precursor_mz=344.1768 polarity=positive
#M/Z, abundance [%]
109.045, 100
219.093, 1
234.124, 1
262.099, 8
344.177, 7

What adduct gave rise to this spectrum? [M+H]+. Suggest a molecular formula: C19H22FN3O2. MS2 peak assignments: 262.099 C13H13FN3O2+; 109.045 C7H6F+. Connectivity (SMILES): Cn1nc(C(=O)N(Cc2ccccc2F)C2CCCCC2)ccc1=O. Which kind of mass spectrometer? Orbitrap ID-X. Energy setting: 20% (normalized).
